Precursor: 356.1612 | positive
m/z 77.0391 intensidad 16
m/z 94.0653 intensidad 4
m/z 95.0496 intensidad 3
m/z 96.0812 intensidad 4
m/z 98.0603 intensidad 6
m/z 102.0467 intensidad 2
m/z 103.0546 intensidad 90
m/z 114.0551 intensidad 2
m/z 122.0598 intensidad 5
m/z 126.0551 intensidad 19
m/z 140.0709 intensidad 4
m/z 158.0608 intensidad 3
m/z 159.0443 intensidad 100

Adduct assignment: [M+H]+. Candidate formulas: C12H21N9O2S (+0.1 ppm), C13H27Cl2N5O2 (-0.7 ppm), C19H21N3O4 (+2.0 ppm), C12H23F6N3S (+6.3 ppm); 57 CHNOPSFCl formulas within 10 ppm. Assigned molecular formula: C19H21N3O4. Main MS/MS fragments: 159.0443 C10H7O2+, 126.0551 C6H8NO2+, 122.0598 C7H8NO+, 103.0546 C8H7+, 98.0603 C5H8NO+, 96.0812 C6H10N+, 94.0653 C6H8N+, 77.0391 C6H5+. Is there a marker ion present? 77.0391 = phenyl. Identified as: N-methyl-1-[1-(7-methyl-1-benzofuran-2-carbonyl)azetidin-3-yl]-5-oxopyrrolidine-3-carboxamide. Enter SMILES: CNC(=O)C1CC(=O)N(C2CN(C(=O)c3cc4cccc(C)c4o3)C2)C1. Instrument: Bruker timsTOF Pro 2. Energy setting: 60 eV. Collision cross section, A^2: 188.3.
